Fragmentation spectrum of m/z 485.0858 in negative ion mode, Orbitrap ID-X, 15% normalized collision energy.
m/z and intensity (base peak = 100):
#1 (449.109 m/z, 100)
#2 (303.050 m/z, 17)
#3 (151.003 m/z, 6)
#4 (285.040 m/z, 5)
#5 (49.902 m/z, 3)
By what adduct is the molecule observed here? [M+Cl]-
Monoisotopic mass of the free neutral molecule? 450.1162
Precursor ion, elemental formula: C21H22ClO11-
From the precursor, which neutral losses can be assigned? ClH (hydrogen chloride) to 449.109
Formula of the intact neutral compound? C21H22O11
What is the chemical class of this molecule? Phenylpropanoids and polyketides > Flavonoids > Flavonoid glycosides
Biosynthetic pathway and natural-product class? Shikimates and Phenylpropanoids / Flavonoids / Dihydroflavonols
Groups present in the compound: ketone; phenol; alcohol; glycoside; benzene ring
Which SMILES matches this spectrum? CC1OC(OC2C(=O)c3c(O)cc(O)cc3OC2c2ccc(O)c(O)c2)C(O)C(O)C1O
What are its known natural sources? Smilax glabra, Vitis vinifera, Hypericum perforatum, Engelhardia roxburghiana and 18 more
